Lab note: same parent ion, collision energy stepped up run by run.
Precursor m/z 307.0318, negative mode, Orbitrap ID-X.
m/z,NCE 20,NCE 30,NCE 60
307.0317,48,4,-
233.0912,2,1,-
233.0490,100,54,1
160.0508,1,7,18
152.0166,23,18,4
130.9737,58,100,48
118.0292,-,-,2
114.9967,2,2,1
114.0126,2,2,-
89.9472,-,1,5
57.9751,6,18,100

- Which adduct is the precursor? [M-H]-
- Give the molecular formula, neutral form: C12H12N4O2S2
- Structure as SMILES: Cc1nnc(SCC(=O)Nc2oc(C)c(C)c2C#N)s1
